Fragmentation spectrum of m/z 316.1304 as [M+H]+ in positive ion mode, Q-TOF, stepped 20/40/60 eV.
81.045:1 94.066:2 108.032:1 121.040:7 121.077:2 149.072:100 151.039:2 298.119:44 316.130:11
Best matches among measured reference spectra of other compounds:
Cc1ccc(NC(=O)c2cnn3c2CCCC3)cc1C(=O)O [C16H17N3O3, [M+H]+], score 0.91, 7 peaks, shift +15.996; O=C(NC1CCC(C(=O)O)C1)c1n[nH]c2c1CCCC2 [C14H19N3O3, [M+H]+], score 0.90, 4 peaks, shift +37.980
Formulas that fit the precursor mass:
C16H17N3O4 (+3.9 ppm), C8H22ClN7O2S (-4.1 ppm), C11H23FNO6P (-5.0 ppm), C11H23F2N3OS2 (-6.1 ppm), C13H27ClFNS2 (-8.3 ppm); 43 CHNOPSFCl formulas within 10 ppm
Q: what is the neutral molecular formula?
C16H17N3O4
Annotated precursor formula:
C16H18N3O4+
What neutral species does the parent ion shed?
H2O (water) to 298.119
Inferred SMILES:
COc1cc(NC(=O)c2cnn3c2CCCC3)ccc1C(=O)O
